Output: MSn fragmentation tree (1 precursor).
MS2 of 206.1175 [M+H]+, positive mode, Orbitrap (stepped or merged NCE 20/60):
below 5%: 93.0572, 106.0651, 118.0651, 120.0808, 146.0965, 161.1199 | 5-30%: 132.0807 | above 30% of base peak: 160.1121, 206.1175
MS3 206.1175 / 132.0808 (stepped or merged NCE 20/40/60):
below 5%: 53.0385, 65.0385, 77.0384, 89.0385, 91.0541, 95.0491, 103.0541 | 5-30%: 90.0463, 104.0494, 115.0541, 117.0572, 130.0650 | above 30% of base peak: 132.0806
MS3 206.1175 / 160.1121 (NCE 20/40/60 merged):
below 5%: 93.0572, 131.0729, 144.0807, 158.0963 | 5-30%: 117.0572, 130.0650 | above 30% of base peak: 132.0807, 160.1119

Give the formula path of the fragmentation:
C12H16NO2+, minus C3H6O2 gives C9H10N+
C12H16NO2+, minus CH2O2 gives C11H14N+
{"formula": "C12H15NO2", "smiles": "O=C(O)C1(c2cccnc2)CCCCC1"}
